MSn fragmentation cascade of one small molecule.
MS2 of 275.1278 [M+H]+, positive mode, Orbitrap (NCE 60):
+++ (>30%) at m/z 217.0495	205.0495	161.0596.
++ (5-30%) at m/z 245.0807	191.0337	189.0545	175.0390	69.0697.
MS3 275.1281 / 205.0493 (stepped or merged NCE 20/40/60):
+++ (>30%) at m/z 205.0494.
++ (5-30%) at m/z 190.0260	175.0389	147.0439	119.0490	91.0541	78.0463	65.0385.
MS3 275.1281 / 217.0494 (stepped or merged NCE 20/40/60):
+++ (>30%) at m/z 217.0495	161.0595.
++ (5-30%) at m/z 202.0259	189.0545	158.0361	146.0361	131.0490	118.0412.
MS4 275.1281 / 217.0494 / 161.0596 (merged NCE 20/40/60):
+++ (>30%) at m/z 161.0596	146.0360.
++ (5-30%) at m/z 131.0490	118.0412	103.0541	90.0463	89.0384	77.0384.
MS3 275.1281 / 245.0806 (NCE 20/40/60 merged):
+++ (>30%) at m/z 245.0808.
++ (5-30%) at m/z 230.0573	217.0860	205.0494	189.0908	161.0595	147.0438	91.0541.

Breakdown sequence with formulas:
C16H19O4+, minus C5H10 gives C11H9O4+
C16H19O4+, minus C4H10 gives C12H9O4+, minus C2O2 gives C10H9O2+
C16H19O4+, minus C2H6 gives C14H13O4+
- What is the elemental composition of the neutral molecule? C16H18O4
- What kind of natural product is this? Shikimates and Phenylpropanoids; Coumarins
- Which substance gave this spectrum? Toddaculin
- Inferred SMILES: COc1cc2oc(=O)ccc2c(OC)c1CC=C(C)C
